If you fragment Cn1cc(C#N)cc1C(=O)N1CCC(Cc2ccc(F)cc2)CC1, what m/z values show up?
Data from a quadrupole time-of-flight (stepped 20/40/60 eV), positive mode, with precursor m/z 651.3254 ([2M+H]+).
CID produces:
High (> 30 %): 326.166 [C19H21FN3O+]
Low (≤ 5 %): 109.045 [C7H6F+], 177.106 [C12H14F+], 220.110
Ion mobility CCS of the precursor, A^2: 260.1
